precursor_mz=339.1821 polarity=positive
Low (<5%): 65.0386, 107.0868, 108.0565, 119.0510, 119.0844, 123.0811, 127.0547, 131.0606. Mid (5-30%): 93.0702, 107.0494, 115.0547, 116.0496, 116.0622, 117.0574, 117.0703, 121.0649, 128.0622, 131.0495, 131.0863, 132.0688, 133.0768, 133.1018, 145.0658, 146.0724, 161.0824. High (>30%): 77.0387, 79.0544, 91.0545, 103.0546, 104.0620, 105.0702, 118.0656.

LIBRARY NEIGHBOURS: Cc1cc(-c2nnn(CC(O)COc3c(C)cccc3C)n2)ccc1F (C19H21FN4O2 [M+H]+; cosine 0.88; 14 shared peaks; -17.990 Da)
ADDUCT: [M+H]+
NEUTRAL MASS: 338.1743
FORMULA: C19H22N4O2
FRAGMENTS: 105.0702 C8H9+; 91.0545 C7H7+; 77.0387 C6H5+
DIAGNOSTIC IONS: 77.0387 = phenyl
RDBE: 11
SMILES: c1c(C)ccc(OCC(O)Cn2nnc(-c3ccc(C)cc3)n2)c1C
INSTRUMENT: Bruker timsTOF Pro 2
COLLISION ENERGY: 60 eV
CCS: 185.8
